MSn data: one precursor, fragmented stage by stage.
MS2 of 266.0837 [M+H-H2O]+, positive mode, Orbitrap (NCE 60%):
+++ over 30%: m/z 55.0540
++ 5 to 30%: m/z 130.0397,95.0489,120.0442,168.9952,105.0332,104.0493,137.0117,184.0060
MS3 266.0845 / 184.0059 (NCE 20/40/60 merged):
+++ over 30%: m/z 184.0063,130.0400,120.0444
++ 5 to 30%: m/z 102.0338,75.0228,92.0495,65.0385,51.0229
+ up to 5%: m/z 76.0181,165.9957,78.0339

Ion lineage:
C13H16NO3S+, minus C6H10 gives C7H6NO3S+
1. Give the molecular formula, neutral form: C13H17NO4S
2. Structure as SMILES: C(=O)(O)c1ccccc1S(=O)(=O)N1CCCCC1C
